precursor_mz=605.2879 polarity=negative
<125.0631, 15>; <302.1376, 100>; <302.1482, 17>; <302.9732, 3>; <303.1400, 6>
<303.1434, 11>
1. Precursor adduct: [2M-H]-
2. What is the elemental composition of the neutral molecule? C17H21NO4
3. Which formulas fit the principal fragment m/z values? 302.1376 C17H20NO4-
4. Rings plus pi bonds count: 8
5. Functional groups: carboxylic acid, amide, benzene ring
6. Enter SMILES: O=C(Cc1ccc2c(c1)CCO2)NC1CCC(C(=O)O)CC1
7. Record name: 4-[2-(2,3-dihydro-1-benzofuran-5-yl)acetamido]cyclohexane-1-carboxylic acid
8. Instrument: Bruker timsTOF Pro 2
9. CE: 40 eV
10. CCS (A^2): 243.2
